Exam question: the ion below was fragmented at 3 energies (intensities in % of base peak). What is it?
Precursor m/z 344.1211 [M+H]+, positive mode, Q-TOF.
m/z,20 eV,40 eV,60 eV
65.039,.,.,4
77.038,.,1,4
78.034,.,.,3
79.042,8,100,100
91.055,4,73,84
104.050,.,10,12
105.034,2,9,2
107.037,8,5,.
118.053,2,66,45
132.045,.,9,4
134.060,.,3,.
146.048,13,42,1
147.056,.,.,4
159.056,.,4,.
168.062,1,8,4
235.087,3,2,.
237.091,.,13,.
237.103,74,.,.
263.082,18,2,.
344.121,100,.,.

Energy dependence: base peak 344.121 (C18H16F2N3O2+) at low CE -> 79.042 (C5H5N+) at high CE.
FRAGMENTS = 263.082 C16H11N2O2+, 104.050 C7H6N+, 91.055 C7H7+, 79.042 C5H5N+
FORMULA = C18H15F2N3O2
NAME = N-benzyl-N-(2,2-difluoroethyl)-5-(pyridin-4-yl)-1,2-oxazole-3-carboxamide
SMILES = O=C(c1cc(-c2ccncc2)on1)N(Cc1ccccc1)CC(F)F
